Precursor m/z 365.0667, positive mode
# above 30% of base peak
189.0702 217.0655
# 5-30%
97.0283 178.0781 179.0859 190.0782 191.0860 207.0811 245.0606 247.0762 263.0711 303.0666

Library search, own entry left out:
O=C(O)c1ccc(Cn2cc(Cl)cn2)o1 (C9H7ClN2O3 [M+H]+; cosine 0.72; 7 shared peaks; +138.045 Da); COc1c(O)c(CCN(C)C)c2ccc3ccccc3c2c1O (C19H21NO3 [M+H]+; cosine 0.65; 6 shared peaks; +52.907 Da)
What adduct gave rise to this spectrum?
[M+H]+
Candidate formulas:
C9H14F6O8 (+0.4 ppm), C15H9N8O2P (+2.2 ppm), C20H12O7 (+3.1 ppm); 78 CHNOPSFCl formulas within 5 ppm
Assigned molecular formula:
C20H12O7
State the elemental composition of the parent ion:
C20H13O7+
What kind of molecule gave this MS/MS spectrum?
Organoheterocyclic compounds > Benzopyrans > 1-benzopyrans
Structural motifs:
lactone; phenol; benzene ring
What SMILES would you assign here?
O=C1OC2(c3ccccc31)c1ccc(O)c(O)c1Oc1c2ccc(O)c1O
Name:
Gallein
Instrument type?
Orbitrap ID-X
Collision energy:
75% (normalized)
